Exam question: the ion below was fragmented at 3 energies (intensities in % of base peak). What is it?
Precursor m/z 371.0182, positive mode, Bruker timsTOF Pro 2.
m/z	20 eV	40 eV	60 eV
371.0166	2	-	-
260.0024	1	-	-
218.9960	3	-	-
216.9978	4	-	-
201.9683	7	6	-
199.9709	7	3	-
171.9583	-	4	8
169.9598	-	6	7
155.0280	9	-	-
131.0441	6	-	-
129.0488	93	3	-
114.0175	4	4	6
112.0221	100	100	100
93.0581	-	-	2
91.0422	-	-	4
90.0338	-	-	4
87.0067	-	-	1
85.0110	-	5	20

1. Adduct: [M+H]+
2. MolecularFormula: C13H15BrN4O2S
3. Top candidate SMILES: COc1ncc(Br)cc1CNC(=O)NC(C)c1cscn1
